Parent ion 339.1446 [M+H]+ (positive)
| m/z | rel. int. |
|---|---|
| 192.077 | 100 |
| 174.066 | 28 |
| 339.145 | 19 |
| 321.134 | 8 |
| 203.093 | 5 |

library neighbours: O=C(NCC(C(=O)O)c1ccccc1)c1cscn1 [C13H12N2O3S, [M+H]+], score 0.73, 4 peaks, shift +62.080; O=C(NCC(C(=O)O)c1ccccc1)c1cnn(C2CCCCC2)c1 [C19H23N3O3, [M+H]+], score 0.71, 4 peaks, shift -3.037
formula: C18H18N4O3
fragments: 321.134 C18H17N4O2+, 203.093 C10H11N4O+, 174.066 C9H8N3O+
smiles: Cc1cc(C)n2ncc(C(=O)NCC(C(=O)O)c3ccccc3)c2n1
instrument: Orbitrap ID-X
collision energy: NCE 15%
